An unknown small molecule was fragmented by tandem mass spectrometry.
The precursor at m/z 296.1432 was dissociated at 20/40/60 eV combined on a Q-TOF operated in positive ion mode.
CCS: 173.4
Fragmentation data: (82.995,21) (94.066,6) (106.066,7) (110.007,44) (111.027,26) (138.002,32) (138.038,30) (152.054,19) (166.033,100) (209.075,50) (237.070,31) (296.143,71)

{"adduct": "[M+H]+", "formula": "C14H21N3O2S", "smiles": "CCCNC(=O)CN(C)C(=O)c1ccnc(SCC)c1"}
